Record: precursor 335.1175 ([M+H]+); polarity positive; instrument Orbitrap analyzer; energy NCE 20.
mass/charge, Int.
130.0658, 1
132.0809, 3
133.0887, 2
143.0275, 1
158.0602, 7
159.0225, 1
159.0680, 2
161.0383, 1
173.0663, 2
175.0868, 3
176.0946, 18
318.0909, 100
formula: C15H18N4O3S
groups: amide; aniline nitrogen; sulfonamide; benzene ring; pyrazole
smiles: CCn1cc(S(=O)(=O)N2CCCc3c(C(N)=O)cccc32)cn1
